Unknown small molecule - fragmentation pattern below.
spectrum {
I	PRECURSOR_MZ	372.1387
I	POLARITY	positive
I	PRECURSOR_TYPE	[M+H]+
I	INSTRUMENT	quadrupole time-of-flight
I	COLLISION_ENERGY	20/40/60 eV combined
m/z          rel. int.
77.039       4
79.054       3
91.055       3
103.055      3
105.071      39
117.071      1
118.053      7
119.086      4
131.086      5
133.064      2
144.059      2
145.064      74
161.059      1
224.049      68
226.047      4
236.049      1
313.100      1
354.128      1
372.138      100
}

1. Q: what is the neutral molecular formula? C19H21N3O3S
2. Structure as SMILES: Cc1ccccc1CC(CO)Nc1ncnc2ccc(S(C)(=O)=O)cc12
